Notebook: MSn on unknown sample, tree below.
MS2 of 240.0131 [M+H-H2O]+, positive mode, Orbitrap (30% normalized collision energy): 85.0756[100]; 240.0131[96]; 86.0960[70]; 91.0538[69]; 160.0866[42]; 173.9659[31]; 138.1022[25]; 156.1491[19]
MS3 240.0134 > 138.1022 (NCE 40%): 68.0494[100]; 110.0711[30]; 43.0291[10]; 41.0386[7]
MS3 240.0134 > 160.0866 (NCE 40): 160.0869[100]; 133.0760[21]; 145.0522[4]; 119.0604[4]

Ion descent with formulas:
C9H11BrN3+ -(BrH)-> C9H10N3+
Composition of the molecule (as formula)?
C9H12BrN3O
Canonical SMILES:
OC1(CNc2ncncc2Br)CCC1
